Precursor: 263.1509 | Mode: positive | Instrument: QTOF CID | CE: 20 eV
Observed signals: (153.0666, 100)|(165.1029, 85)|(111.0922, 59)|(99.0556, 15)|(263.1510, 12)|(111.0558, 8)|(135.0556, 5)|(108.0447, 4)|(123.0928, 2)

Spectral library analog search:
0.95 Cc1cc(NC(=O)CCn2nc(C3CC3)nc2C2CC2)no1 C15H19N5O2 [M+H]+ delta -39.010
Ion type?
[M+H]+
Neutral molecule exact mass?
262.1430
Top-ranked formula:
C13H18N4O2
Determine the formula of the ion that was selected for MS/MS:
C13H19N4O2+
Exam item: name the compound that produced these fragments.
N-(5-methyl-1,2-oxazol-3-yl)-3-(3,4,5-trimethyl-1H-pyrazol-1-yl)propanamide
Please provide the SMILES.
Cc1cc(NC(=O)CCn2nc(C)c(C)c2C)no1
